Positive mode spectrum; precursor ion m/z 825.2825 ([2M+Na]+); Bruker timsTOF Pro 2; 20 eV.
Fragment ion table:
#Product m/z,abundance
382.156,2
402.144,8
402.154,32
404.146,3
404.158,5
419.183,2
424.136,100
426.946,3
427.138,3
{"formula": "C22H24FNO3S", "rdbe": "11", "smiles": "O=C(NC1CC1c1cccc(F)c1)C1(S(=O)(=O)c2ccccc2)CCCCC1", "name": "1-(benzenesulfonyl)-N-[(1R,2S)-2-(3-fluorophenyl)cyclopropyl]cyclohexane-1-carboxamide"}
